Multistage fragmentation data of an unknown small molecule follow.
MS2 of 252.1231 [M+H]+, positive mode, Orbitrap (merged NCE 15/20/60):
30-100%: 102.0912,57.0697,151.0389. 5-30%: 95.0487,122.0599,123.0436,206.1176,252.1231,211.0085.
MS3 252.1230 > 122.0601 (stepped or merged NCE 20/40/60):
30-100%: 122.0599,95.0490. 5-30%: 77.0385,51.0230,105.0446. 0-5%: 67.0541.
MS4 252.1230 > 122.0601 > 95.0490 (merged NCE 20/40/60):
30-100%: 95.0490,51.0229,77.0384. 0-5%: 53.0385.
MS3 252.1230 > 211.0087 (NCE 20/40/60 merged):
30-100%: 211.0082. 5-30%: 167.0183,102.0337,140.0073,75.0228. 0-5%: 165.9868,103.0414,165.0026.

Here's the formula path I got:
C13H18NO4+ -(C6H10O3)-> C7H8NO+ -(CHN)-> C6H7O+
Elemental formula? C13H17NO4. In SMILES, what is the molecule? c1cc(O)ccc1C(NC(=O)C(C)(C)C)C(=O)O.
